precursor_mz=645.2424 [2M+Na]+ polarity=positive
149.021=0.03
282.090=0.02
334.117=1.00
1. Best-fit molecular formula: C17H17N3O3
2. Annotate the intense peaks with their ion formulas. 334.117 C17H17N3NaO3+
3. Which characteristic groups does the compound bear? amide; benzene ring; pyridine
4. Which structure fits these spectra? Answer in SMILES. Cc1cc(C(=O)N2Cc3ccccc3CC2C(N)=O)cc(=O)[nH]1
5. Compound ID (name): (3S)-2-(2-hydroxy-6-methylpyridine-4-carbonyl)-1,2,3,4-tetrahydroisoquinoline-3-carboxamide
6. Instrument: Bruker timsTOF Pro 2
7. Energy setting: 20/40/60 eV combined
8. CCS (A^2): 249.2
